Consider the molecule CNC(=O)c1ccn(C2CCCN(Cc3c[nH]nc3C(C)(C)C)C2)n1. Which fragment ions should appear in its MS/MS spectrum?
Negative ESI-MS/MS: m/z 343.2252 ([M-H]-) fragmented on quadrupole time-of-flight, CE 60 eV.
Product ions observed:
• 67.031:928
• 78.037:52
• 117.044:73
• 119.060:95
• 120.069:63
• 121.076:999
• 123.091:303
• 124.051:88
• 135.092:840
• 136.101:106
• 137.106:199
• 150.104:55
